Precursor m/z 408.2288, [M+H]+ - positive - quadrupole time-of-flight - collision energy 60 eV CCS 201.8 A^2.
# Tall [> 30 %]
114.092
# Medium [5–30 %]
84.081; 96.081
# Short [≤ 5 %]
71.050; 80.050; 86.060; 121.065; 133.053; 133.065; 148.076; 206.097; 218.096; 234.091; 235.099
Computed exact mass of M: 407.2209
Neutral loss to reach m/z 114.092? C18H18N2O2
Diagnostic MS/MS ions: 84.081 = tetrahydropyridinium (piperidine type)
Identify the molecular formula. C24H29N3O3
Canonical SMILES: COc1ccc(C(CNC(=O)CN2CCCC(O)C2)c2c[nH]c3ccccc23)cc1
